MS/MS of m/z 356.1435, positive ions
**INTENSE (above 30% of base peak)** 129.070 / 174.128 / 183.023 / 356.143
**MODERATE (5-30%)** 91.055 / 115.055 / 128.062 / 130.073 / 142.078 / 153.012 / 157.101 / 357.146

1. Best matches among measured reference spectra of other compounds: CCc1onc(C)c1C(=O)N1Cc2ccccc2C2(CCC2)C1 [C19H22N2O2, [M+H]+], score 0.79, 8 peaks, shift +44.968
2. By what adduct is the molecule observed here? [M+H]+
3. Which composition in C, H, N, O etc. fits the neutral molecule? C19H21N3O2S
4. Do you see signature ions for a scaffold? 91.055 = benzyl/tropylium
5. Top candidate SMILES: O=C(Nc1nc2c(s1)COCC2)N1Cc2ccccc2C2(CCC2)C1
6. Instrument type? Bruker timsTOF Pro 2
7. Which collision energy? stepped 20/40/60 eV
8. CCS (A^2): 191.3
